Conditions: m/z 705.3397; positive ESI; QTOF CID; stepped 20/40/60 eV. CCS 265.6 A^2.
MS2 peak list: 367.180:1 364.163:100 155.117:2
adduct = [2M+Na]+
neutral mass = 341.1739
formula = C19H23N3O3
fragments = 364.163 C19H23N3NaO3+
smiles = O=C(O)Cn1ccc(NC(=O)CC2CCC(c3ccccc3)CC2)n1
name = 2-{3-[2-(4-phenylcyclohexyl)acetamido]-1H-pyrazol-1-yl}acetic acid
